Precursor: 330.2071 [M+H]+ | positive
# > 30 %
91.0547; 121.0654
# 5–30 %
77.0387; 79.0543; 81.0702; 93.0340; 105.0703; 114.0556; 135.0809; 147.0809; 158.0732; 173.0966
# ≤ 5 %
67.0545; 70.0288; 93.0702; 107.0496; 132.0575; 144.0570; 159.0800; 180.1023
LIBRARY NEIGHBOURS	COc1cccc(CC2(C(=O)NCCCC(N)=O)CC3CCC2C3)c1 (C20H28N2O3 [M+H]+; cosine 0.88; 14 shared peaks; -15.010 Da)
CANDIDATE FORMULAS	C20H27NO3 (+2.2 ppm), C14H29F2NO5 (-4.7 ppm), C17H31NO3S (-8.0 ppm); 18 CHNOPSFCl formulas within 10 ppm
FORMULA	C20H27NO3
SMILES	C(c1cccc(OC)c1)C1(C(=O)N2CCOCC2)CC2CCC1C2
NAME	4-{2-[(3-methoxyphenyl)methyl]bicyclo[2.2.1]heptane-2-carbonyl}morpholine
INSTRUMENT	Bruker timsTOF Pro 2
COLLISION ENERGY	60 eV
CCS	174.4
